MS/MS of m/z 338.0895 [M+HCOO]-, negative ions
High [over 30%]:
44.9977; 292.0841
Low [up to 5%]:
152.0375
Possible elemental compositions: C8H16F4N3O2P (-1.1 ppm), C10H14F3N5S (-3.1 ppm), C9H17Cl2N7 (-3.2 ppm), C12H12FN5O3 (-3.8 ppm), C10H11F4N5O (+4.5 ppm); 18 CHNOPSFCl formulas within 5 ppm
Elemental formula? C12H12FN5O3
Assign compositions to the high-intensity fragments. 292.0841 C12H11FN5O3-
Canonical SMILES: C(#C)C1(CO)OC(n2cnc3c(N)nc(F)nc32)CC1O
Identified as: Islatravir
Instrument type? Orbitrap ID-X
Which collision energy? NCE 15
